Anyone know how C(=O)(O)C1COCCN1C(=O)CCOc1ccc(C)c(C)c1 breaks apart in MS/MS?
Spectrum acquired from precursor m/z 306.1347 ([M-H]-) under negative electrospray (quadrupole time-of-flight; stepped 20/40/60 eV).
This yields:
No.	m/z	Abundance
1	71.014	16
2	119.049	6
3	121.066	100
4	184.062	33
CCS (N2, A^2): 173.3
